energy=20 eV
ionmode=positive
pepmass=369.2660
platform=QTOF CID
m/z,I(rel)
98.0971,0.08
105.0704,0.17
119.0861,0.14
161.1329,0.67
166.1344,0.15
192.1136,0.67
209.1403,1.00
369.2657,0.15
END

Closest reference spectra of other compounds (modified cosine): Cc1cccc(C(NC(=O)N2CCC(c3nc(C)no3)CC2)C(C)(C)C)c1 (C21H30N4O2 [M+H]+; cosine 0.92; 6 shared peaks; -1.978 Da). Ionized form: [M+H]+. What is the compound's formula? C22H32N4O. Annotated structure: Cc1cccc(C(NC(=O)N2CCC(Cn3cccn3)CC2)C(C)(C)C)c1. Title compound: N-[2,2-dimethyl-1-(3-methylphenyl)propyl]-4-[(1H-pyrazol-1-yl)methyl]piperidine-1-carboxamide.
